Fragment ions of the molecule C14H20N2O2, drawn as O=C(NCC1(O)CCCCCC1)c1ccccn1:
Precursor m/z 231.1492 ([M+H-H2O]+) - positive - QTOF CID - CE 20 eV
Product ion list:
strong (>30%): 109.1018 123.0561
medium (5-30%): 67.0547 78.0338 106.0296 135.0560 231.1500
weak (<5%): 81.0698
CCS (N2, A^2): 151.3
